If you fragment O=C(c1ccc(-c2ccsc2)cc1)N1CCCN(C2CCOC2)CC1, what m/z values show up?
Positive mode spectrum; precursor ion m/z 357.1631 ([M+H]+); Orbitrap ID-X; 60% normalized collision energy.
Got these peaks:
tall [30-100%] | 187.021
medium [5-30%] | 115.054,159.026
short [0-5%] | 177.037
